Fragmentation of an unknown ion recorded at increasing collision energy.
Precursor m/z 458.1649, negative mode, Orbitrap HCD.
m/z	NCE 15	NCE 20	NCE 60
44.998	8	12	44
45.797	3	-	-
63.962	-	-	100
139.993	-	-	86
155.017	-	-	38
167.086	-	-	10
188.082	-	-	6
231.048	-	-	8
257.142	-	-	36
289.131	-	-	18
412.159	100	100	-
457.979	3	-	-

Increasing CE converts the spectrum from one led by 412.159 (C23H26NO4S-) to one led by 63.962 (O2S-).
Question: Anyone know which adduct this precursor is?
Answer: [M+HCOO]-
Question: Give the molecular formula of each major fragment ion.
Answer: 412.159 C23H26NO4S-; 155.017 C7H7O2S-; 139.993 C6H4O2S-; 63.962 O2S-
Question: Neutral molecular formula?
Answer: C23H27NO4S
Question: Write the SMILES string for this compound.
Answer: CC1(CNC(=O)c2cccc(S(=O)(=O)Cc3ccccc3)c2)CCOC1C1CC1
